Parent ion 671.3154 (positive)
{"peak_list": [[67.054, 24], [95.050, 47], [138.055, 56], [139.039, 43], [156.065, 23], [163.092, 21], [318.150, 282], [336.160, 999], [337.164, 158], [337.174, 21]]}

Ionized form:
[2M+H]+
Based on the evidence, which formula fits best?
C18H22FNO4
Write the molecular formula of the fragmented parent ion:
C36H45F2N2O8+
Compound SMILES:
O=C(NC1CCC(c2cccc(F)c2)C1)C1=CC(O)C(O)C(O)C1
Name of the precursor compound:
(3R,4S,5R)-N-[3-(3-fluorophenyl)cyclopentyl]-3,4,5-trihydroxycyclohex-1-ene-1-carboxamide
Instrument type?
Bruker timsTOF Pro 2
Collision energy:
stepped 20/40/60 eV
Collision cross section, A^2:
247.8
